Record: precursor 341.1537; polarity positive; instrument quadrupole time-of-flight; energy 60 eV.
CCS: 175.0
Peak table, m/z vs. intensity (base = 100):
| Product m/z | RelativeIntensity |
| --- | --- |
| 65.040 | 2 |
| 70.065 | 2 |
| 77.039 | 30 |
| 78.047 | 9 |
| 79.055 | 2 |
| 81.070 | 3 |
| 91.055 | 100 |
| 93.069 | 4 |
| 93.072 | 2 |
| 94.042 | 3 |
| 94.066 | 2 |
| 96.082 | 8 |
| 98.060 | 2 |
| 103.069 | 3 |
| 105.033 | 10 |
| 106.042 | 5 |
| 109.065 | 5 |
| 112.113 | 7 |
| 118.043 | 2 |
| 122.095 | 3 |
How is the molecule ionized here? [M+H]+. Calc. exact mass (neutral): 340.1457. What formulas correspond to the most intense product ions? 105.033 C7H5O+, 91.055 C7H7+, 77.039 C6H5+. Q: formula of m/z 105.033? C7H5O+. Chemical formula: C16H24N2O4S. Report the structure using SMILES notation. COc1ccc(C)cc1S(=O)(=O)N1CCCC(CC(N)=O)CC1. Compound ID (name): 2-[1-(2-methoxy-5-methylbenzenesulfonyl)azepan-4-yl]acetamide.
